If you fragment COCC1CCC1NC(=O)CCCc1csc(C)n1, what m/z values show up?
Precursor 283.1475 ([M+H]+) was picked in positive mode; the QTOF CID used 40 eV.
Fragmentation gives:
Large	140.054
Medium	112.022 168.049
Small	99.027
